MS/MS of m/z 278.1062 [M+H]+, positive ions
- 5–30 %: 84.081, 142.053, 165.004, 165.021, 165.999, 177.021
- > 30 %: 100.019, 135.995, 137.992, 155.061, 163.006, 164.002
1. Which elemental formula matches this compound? C14H16ClN3O
2. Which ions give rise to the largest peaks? 163.006 C8H4ClN2+; 155.061 C10H7N2+; 135.995 C7H3ClN+
3. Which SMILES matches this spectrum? CC(=O)NC1CCCN(c2ccc(C#N)c(Cl)c2)C1
4. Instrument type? Bruker timsTOF Pro 2
5. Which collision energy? 60 eV
6. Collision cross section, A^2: 166.0
